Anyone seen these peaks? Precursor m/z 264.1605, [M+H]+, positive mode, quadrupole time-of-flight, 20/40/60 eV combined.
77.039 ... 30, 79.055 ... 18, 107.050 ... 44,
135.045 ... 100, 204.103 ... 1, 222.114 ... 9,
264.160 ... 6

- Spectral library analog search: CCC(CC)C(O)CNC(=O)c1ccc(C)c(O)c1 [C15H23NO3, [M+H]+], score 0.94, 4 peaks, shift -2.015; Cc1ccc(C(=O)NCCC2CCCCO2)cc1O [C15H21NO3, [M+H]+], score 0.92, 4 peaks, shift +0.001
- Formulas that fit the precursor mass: C12H22FNO4 (-0.2 ppm), C15H21NO3 (+4.1 ppm), C13H23F2NS (+4.9 ppm), C9H22N5O2P (+8.0 ppm), C12H25NO3S (-8.7 ppm); 10 CHNOPSFCl formulas within 10 ppm
- Which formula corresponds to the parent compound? C15H21NO3
- List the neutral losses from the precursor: C3H6 (propene) to 222.114
- Candidate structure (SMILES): CC(C)OC1CC(NC(=O)c2ccoc2C2CC2)C1
